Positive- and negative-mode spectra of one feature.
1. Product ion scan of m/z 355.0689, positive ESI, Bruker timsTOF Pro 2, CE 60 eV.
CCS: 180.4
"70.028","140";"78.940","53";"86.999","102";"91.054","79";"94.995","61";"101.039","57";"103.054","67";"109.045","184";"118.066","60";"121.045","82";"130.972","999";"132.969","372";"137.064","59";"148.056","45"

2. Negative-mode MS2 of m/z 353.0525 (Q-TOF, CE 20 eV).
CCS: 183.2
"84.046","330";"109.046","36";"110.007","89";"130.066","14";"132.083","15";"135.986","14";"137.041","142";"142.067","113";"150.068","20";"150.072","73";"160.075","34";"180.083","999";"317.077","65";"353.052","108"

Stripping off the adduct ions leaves 354.0616 from 355.0689 as [M+H]+; 354.0598 from 353.0525 as [M-H]-.
Formula: C16H16ClFN2O2S
Fragments: from the [M+H]+ precursor, 130.972 C5H4ClS+, 121.045 C8H6F+, 109.045 C7H6F+, 91.054 C7H7+, 70.028 C3H4NO+
Name: N-[(5-chlorothiophen-2-yl)methyl]-2-(2-fluorophenyl)morpholine-4-carboxamide
Smiles: O=C(NCc1ccc(Cl)s1)N1CCOC(c2ccccc2F)C1
